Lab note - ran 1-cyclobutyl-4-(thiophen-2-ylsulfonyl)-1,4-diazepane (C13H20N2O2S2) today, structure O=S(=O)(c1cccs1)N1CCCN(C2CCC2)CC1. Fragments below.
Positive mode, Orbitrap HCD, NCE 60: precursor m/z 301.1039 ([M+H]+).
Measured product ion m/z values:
x=55.0539 y=100.0 C4H7+
x=83.0725 y=23.0 C5H9N+
x=44.0493 y=14.6 C2H6N+
x=99.0913 y=14.3 C5H11N2+
x=70.0648 y=13.5 C4H8N+
x=82.0648 y=13.3 C5H8N+
x=98.0834 y=12.4 C5H10N2+
x=58.0648 y=10.2 C3H8N+
x=69.0569 y=9.0 C4H7N+
x=146.9564 y=9.0 C4H3O2S2+
x=68.0491 y=8.7 C4H6N+
x=56.0492 y=8.6 C3H6N+
x=113.1069 y=7.8 C6H13N2+
x=111.0913 y=6.6 C6H11N2+
x=163.0532 y=3.9 C5H11N2O2S+
x=53.0383 y=3.8 C4H5+
x=112.0992 y=3.5 C6H12N2+
x=57.0571 y=3.2 C3H7N+
x=247.0571 y=2.7 C9H15N2O2S2+
x=97.0756 y=2.7 C5H9N2+
